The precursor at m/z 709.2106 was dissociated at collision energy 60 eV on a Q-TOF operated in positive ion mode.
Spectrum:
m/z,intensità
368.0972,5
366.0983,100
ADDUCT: [2M+Na]+
FORMULA: C16H17N5O2S
SMILES: COc1ccc(-c2ncc(C(=O)N(C)Cc3ncnn3C)s2)cc1
